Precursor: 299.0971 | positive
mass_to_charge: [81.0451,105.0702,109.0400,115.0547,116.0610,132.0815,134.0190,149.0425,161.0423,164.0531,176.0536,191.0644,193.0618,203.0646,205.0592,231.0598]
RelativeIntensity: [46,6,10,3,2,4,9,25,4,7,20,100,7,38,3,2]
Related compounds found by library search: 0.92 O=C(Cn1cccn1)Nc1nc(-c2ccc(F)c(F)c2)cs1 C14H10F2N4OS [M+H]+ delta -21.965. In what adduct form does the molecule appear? [M+H]+. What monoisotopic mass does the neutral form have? 298.0888. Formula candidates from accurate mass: C10H9F3N8 (-1.4 ppm), C20H11FN2 (-2.7 ppm), C15H14N4OS (+3.3 ppm), C11H19FO6S (+4.0 ppm), C19H16ClF (-8.8 ppm); 47 CHNOPSFCl formulas within 10 ppm. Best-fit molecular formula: C15H14N4OS. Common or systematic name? N-[4-(4-methylphenyl)-1,3-thiazol-2-yl]-2-(1H-pyrazol-1-yl)acetamide. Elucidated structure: Cc1ccc(-c2csc(NC(=O)Cn3cccn3)n2)cc1. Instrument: Bruker timsTOF Pro 2. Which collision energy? 40 eV. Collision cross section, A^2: 169.4.
